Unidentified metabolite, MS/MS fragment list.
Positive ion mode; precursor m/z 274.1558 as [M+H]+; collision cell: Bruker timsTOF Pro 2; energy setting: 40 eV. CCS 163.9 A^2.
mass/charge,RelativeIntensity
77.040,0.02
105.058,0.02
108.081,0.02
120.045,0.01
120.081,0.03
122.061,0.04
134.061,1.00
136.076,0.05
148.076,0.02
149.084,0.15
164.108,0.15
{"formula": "C15H19N3O2", "smiles": "CCOc1ccccc1N(C)Cc1noc(C2CC2)n1"}
